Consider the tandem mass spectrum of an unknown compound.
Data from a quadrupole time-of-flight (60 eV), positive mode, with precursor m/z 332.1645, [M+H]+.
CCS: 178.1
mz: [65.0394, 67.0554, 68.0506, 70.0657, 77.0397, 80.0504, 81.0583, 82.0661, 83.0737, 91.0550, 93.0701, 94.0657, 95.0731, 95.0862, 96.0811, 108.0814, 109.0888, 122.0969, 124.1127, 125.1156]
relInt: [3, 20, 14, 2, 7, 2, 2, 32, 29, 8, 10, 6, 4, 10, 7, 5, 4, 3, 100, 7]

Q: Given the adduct [M+H]+, what is the neutral mass? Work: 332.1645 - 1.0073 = 331.1572 Da.
Accurate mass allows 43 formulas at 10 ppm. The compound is C17H22ClN5 (+2.6 ppm, 9 rings plus double bonds).
Fragments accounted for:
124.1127 C8H14N+, loss of C9H9ClN4
96.0811 C6H10N+, loss of C11H13ClN4
95.0862 C7H11+, loss of C10H12ClN5
93.0701 C7H9+, loss of C10H14ClN5
91.0550 C7H7+, loss of C10H16ClN5
83.0737 C5H9N+, loss of C12H14ClN4
82.0661 C5H8N+, loss of C12H15ClN4
68.0506 C4H6N+, loss of C13H17ClN4
67.0554 C5H7+, loss of C12H16ClN5
On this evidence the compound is N-{[2-(4-chlorophenyl)-2H-1,2,3-triazol-4-yl]methyl}-8-methyl-8-azabicyclo[3.2.1]octan-3-amine (C17H22ClN5), SMILES CN1C2CCC1CC(NCc1cnn(-c3ccc(Cl)cc3)n1)C2.
